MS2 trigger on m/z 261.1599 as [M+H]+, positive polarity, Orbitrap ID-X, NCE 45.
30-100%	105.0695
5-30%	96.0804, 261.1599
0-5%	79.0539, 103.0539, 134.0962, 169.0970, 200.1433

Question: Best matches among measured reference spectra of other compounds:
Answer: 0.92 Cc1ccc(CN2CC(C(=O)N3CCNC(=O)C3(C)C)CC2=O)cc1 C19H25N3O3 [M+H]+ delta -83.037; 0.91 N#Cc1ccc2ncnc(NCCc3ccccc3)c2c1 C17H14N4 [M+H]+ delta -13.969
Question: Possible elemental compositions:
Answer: C15H20N2O2 (+0.6 ppm), C8H20N8S (-2.1 ppm), C12H21FN2O3 (-3.8 ppm), C10H21ClN6 (+3.8 ppm)
Question: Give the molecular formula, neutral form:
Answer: C15H20N2O2
Question: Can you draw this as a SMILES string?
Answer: C(CN1CCC2(CC1)CNC(=O)O2)c1ccccc1
Question: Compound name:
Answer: fenspiride
